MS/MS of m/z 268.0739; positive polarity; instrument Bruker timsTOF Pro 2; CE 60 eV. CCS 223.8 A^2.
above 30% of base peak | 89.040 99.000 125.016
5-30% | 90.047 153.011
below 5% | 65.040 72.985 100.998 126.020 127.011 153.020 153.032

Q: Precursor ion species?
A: [M+H]+
Q: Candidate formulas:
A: C8H11F2N3O5 (-0.2 ppm), C13H14ClNO3 (+1.5 ppm), C11H10F5NO (-6.1 ppm), C8H14ClF4NO2 (+6.4 ppm); 27 CHNOPSFCl formulas within 10 ppm
Q: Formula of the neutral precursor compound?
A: C13H14ClNO3
Q: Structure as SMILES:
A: C=CCN(CC(=O)O)C(=O)c1ccc(Cl)c(C)c1
